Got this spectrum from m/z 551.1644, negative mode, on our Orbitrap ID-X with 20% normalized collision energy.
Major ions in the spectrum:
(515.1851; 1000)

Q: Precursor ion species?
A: [M+Cl]-
Q: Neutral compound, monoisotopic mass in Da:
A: 516.1944
Q: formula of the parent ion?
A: C27H28ClN6O3S-
Q: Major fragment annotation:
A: 515.1851 C27H27N6O3S-
Q: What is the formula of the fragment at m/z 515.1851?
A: C27H27N6O3S-
Q: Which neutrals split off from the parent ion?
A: ClH (hydrogen chloride) to 515.1851
Q: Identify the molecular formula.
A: C27H28N6O3S
Q: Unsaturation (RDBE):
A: 17
Q: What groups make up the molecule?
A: amide, tertiary amine, aniline nitrogen, sulfonamide, benzene ring, piperazine, pyrazole
Q: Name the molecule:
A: bpr1j-097
Q: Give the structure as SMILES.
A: CN1CCN(c2ccc(C(=O)Nc3cc(-c4cccc(NS(=O)(=O)c5ccccc5)c4)[nH]n3)cc2)CC1
